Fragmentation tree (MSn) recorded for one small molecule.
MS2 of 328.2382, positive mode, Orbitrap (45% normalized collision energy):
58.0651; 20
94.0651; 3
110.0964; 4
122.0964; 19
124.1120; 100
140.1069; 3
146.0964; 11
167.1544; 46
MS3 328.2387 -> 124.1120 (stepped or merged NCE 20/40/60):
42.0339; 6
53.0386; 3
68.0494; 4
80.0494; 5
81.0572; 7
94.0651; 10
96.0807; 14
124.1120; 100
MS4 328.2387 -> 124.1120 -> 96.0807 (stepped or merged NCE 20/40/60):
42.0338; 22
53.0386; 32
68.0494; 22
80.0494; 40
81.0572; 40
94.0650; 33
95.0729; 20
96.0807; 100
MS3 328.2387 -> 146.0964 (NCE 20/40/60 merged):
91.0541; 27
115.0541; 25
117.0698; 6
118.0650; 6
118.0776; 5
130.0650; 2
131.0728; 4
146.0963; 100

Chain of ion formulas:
C20H30N3O+ -(C12H16N2O)-> C8H14N+ -(C2H4)-> C6H10N+
C20H30N3O+ -(C10H18N2O)-> C10H12N+
Ion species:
[M+H]+
Elemental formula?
C20H29N3O
Candidate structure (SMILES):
CN1CCCC2(CCN(CC(=O)Nc3ccc4c(c3)CCC4)C2)C1
